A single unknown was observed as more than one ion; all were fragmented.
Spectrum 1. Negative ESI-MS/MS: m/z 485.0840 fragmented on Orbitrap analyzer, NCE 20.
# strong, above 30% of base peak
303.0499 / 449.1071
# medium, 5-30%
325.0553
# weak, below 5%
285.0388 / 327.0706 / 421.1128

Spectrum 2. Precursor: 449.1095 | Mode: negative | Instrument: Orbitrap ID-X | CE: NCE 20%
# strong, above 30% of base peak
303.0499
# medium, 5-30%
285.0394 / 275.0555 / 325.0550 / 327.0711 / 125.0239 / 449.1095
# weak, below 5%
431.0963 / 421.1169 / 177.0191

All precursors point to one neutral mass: 450.1146 from 485.0840 as [M+Cl]-; 450.1168 from 449.1095 as [M-H]-.
Question: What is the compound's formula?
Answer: C21H22O11
Question: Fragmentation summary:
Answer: from the [M-H]- precursor, 327.0711 C14H15O9-, 325.0550 C14H13O9-, 303.0499 C15H11O7-, 285.0394 C15H9O6-, 275.0555 C14H11O6-
Question: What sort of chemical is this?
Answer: Flavonoids / Flavonoid glycosides
Question: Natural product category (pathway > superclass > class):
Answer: Shikimates and Phenylpropanoids; Flavonoids
Question: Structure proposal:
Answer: O1c2cc(OC3OC(C)C(O)C(O)C3O)cc(O)c2C(=O)C(O)C1c1ccc(O)c(O)c1
Question: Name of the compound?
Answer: Taxifolin 7-O-rhamnoside
